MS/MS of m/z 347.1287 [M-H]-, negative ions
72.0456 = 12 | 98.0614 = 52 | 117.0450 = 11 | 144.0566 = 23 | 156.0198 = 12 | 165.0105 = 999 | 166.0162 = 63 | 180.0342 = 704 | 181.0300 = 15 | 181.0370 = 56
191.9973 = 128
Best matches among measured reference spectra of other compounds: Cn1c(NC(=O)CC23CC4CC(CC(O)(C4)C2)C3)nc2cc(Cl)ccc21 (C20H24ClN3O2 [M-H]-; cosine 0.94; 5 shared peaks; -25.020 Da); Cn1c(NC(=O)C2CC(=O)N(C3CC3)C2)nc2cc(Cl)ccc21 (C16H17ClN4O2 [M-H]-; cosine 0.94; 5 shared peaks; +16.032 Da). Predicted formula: C17H21ClN4O2. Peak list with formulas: 191.9973 C8H3ClN3O-; 180.0342 C8H7ClN3-; 98.0614 C5H8NO-. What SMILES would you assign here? Clc1cccc2nc(NC(=O)C3CCCN(C(=O)CC)C3)n(C)c12. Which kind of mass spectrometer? Bruker timsTOF Pro 2. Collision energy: 60 eV. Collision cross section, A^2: 183.8.
